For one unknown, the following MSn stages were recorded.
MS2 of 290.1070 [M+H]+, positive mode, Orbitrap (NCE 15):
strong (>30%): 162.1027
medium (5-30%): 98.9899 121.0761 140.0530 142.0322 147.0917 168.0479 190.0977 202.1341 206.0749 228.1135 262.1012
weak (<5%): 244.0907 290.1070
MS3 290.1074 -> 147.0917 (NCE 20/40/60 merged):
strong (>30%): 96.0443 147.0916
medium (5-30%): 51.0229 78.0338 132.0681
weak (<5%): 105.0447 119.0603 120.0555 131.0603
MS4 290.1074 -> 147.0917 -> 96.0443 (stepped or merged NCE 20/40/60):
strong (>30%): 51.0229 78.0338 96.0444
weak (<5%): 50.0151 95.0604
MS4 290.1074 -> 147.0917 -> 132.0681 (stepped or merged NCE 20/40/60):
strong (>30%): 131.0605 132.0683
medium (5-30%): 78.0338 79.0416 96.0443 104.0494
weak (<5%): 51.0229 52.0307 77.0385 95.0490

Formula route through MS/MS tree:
C13H16N5OS+ -(C4H5N3OS)-> C9H11N2+ -(CH3)-> C8H8N2+
Which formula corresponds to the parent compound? C13H15N5OS. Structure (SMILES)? Cc1nnsc1C(=O)N1CCN(c2ccccn2)CC1.
